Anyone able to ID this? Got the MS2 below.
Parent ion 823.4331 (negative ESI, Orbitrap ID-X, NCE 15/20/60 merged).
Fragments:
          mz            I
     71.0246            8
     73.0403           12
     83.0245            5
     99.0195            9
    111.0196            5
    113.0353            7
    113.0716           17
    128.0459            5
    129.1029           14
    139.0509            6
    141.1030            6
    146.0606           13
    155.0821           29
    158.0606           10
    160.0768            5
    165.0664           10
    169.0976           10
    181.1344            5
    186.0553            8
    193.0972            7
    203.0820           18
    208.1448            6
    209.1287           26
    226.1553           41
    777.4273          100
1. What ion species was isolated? [M+HCOO]-
2. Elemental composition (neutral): C40H58N8O8
3. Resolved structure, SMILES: CCC(C)C1NC(=O)C2CCCN2C(=O)C2CCCN2C(=O)C2CCCN2C(=O)C(CC(C)C)NC(=O)CNC(=O)CNC(=O)C(Cc2ccccc2)NC1=O
4. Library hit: Heterophyllin B
